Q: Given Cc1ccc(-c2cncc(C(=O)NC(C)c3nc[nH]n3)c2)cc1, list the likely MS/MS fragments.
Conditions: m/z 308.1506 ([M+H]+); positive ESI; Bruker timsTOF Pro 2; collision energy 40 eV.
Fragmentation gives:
96.0563 8 C4H6N3+
115.0550 3
141.0707 14
153.0582 5 C11H7N+
167.0737 28 C12H9N+
168.0818 100 C12H10N+
170.0971 8 C12H12N+
195.0933 3 C13H11N2+
196.0766 16 C13H10NO+
213.1032 14 C13H13N2O+
224.0956 3
239.1189 9 C15H15N2O+
Ion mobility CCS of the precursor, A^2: 183.1
